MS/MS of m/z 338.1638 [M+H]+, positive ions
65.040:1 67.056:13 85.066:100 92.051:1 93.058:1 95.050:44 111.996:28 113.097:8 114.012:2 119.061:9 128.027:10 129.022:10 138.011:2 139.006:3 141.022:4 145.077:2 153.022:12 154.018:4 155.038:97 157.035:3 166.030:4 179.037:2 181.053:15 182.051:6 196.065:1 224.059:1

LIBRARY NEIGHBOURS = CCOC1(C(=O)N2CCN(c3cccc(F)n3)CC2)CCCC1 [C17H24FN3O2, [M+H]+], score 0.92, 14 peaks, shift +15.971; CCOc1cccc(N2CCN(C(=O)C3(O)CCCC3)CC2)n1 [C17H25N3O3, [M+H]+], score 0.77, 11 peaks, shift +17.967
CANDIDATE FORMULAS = C15H23N5O2S (-2.1 ppm), C17H24ClN3O2 (+2.4 ppm), C13H28N3O3PS (-7.0 ppm), C9H21FN9O2P (+7.5 ppm), C10H23N7O4S (+9.8 ppm); 39 CHNOPSFCl formulas within 10 ppm
FORMULA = C17H24ClN3O2
RDBE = 7
SMILES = CCOC1(C(=O)N2CCN(c3ncccc3Cl)CC2)CCCC1
INSTRUMENT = Bruker timsTOF Pro 2
COLLISION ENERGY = 60 eV
CCS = 172.4
